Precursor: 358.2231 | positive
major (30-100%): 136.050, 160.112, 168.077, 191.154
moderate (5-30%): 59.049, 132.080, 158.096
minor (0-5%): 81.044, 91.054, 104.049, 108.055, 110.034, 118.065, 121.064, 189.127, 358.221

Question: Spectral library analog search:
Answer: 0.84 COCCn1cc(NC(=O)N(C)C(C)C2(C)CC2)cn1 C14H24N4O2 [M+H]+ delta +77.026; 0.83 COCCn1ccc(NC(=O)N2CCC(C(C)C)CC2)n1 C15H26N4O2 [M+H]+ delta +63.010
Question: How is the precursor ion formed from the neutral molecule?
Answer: [M+H]+
Question: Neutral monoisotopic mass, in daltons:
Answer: 357.2165
Question: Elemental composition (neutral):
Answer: C19H27N5O2
Question: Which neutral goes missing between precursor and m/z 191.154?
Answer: C7H9N3O2
Question: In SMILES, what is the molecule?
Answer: COCCn1ccc(NC(=O)N(C)C2CCCN(c3ccccc3)C2)n1
Question: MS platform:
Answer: Orbitrap ID-X
Question: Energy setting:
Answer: NCE 15/20/60 merged
